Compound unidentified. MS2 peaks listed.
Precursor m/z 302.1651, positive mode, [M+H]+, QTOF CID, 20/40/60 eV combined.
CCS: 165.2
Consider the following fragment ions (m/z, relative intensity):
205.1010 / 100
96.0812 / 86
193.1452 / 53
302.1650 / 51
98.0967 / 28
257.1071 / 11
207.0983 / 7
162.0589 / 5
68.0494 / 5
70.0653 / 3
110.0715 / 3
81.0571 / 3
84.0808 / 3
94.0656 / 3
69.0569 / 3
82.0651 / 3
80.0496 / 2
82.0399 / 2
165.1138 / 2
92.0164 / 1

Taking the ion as [M+H]+, the neutral mass is 302.1651 - 1.0073 = 301.1578 Da.
Accurate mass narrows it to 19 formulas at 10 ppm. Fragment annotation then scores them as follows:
C10H17F2N9 +1.1 ppm, 100%
C12H23N5O2S +1.9 ppm, 100%
C14H24ClN3O2 +7.0 ppm, 96%
C13H24N3O3P +7.6 ppm, 100%
Both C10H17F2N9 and C12H23N5O2S rationalize the MS/MS pattern to the same extent, and the correct formula is C12H23N5O2S (+1.9 ppm, RDBE 4).
Interpretation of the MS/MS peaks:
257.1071 C10H17N4O2S+, loss of dimethylamine or ethylamine (C2H7N)
205.1010 C8H17N2O2S+, loss of C4H7N3
193.1452 C10H17N4+, loss of C2H7NO2S
98.0967 C6H12N+, loss of C6H12N4O2S
96.0812 C6H10N+, loss of C6H14N4O2S
Cleaved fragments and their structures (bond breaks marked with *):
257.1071 *S(=O)(=O)C1CCCN(Cc2ncnn2CC)C1
205.1010 *CN1CCCC(S(=O)(=O)N(C)C)C1
193.1452 *C1CCCN(Cc2ncnn2CC)C1
98.0967 *CN1CCCC(*)C1
Here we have 1-[(1-ethyl-1H-1,2,4-triazol-5-yl)methyl]-N,N-dimethylpiperidine-3-sulfonamide, C12H23N5O2S, whose SMILES is CCn1ncnc1CN1CCCC(S(=O)(=O)N(C)C)C1.
